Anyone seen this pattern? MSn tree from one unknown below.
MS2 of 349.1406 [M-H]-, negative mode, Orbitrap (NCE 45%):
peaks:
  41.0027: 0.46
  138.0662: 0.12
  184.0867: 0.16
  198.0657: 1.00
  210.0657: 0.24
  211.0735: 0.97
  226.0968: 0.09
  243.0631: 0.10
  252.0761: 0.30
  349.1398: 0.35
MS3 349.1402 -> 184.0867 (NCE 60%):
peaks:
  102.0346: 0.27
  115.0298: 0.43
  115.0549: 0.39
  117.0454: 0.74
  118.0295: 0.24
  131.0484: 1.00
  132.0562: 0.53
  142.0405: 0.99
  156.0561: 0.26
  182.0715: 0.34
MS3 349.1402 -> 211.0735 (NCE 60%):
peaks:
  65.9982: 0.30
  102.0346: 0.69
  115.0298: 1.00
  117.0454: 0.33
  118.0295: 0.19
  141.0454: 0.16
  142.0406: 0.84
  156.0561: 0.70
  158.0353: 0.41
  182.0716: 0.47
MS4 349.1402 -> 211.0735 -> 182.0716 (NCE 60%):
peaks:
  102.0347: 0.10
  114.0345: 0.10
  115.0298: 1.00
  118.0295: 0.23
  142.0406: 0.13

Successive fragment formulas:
C18H17N6O2- -(C7H7N3O2)-> C11H10N3-
1. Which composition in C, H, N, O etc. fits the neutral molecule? C18H18N6O2
2. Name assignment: EiM08-38283
3. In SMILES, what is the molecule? Cc1nc2c3ccccc3[nH]n2c(=O)c1CCC(=O)Nc1cnn(C)c1
